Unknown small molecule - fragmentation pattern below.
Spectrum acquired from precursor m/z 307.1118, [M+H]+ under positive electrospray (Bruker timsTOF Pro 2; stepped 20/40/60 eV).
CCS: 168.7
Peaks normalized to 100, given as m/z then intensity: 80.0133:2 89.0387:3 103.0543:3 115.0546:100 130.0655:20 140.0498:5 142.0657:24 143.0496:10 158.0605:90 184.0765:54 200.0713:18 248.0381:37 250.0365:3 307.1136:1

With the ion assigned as [M+H]+, the free molecule has mass 307.1118 - 1.0073 = 306.1045.
Formula: C15H18N2O3S, +2.3 ppm, RDBE 8 (one of 51 candidates at 10 ppm).
Subformula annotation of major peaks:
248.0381 C12H10NO3S+, loss of C3H9N
184.0765 C12H10NO+, loss of C3H9NO2S
142.0657 C10H8N+, loss of C5H11NO3S
140.0498 C10H6N+, loss of C5H13NO3S
Annotation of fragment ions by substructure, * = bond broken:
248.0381 *S(=O)(=O)c1ccc(NC(C)=O)c2ccccc12
184.0765 *c1ccc(NC(C)=O)c2ccccc12
142.0657 *Nc1ccc(*)c2ccccc12
140.0498 *Nc1ccc(*)c2ccccc12
Solution: N-{4-[ethyl(methyl)sulfamoyl]naphthalen-1-yl}acetamide (C15H18N2O3S), SMILES CCN(C)S(=O)(=O)c1ccc(NC(C)=O)c2ccccc12.
